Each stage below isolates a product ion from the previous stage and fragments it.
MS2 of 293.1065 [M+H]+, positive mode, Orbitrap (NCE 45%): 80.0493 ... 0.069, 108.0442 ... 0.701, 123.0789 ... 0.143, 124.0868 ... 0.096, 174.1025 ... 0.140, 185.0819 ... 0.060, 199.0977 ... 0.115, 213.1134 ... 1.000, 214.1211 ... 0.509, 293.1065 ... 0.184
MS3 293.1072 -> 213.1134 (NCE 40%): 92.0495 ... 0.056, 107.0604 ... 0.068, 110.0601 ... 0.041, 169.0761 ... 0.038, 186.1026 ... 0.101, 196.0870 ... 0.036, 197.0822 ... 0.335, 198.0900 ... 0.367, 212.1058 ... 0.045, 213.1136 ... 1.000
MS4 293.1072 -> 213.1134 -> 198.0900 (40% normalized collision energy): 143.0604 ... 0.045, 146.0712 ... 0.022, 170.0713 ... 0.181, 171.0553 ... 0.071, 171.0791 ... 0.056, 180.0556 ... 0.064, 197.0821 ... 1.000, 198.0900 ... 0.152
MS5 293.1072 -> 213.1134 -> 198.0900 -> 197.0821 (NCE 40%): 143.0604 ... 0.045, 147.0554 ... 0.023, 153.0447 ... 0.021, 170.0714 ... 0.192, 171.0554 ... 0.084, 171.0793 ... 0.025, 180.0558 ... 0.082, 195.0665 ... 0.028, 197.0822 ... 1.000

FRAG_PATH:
C13H17N4O2S+ -(CH4O2S)-> C12H13N4+ -(CH3)-> C11H10N4+ -(H)-> C11H9N4+
1. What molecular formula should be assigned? C13H16N4O2S
2. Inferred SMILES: CCc1cc(NCc2ccc(S(C)(=O)=O)nc2)ncn1
